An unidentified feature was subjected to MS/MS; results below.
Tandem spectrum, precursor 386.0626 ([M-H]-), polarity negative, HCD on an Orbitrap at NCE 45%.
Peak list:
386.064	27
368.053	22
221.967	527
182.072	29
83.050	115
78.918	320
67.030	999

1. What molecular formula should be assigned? C17H18BrN5O
2. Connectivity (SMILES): OC1CC(Cn2ccnc2)CC1Nc1nccc2c(Br)cncc12
